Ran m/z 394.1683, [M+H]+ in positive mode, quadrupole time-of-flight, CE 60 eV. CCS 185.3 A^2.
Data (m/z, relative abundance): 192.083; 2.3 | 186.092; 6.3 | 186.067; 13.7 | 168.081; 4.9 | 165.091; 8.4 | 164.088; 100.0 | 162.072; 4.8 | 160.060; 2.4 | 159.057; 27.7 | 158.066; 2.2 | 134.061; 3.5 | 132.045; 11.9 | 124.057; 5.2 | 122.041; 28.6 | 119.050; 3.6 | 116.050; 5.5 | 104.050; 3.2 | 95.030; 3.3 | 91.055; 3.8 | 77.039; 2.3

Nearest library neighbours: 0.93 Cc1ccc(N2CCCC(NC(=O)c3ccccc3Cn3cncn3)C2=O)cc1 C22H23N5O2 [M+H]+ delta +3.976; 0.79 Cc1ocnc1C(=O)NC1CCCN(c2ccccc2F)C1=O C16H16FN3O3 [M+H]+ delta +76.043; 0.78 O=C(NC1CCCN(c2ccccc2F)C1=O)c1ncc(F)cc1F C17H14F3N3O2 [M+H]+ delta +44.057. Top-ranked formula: C21H20FN5O2. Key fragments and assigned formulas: 168.081 C12H10N+, 164.088 C10H11FN+, 162.072 C10H9FN+, 124.057 C7H7FN+, 122.041 C7H5FN+, 104.050 C7H6N+, 95.030 C6H4F+, 91.055 C7H7+. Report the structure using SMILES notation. O=C(NC1CCCN(c2ccccc2F)C1=O)c1ccccc1Cn1cncn1.
